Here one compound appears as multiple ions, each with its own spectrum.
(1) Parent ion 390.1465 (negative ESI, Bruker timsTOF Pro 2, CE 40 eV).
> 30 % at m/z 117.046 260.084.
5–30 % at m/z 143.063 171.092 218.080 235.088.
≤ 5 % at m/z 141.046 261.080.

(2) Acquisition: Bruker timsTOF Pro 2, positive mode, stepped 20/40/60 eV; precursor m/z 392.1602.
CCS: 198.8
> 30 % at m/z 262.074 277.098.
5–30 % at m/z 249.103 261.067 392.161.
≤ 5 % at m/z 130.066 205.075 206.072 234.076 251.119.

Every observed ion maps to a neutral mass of 391.1538 from 390.1465 as [M-H]-; 391.1529 from 392.1602 as [M+H]+.
Q: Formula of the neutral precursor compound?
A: C22H21N3O4
Q: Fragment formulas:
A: from the [M-H]- precursor, 261.080 C17H11NO2-; 260.084 C16H10N3O-; 235.088 C15H11N2O-; 143.063 C9H7N2-; 141.046 C9H5N2-
Q: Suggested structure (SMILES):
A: COc1ccccc1-c1nn(-c2ccccc2)cc1C(=O)N1CCC(C(=O)O)C1
Q: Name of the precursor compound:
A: 1-[3-(2-methoxyphenyl)-1-phenyl-1H-pyrazole-4-carbonyl]pyrrolidine-3-carboxylic acid
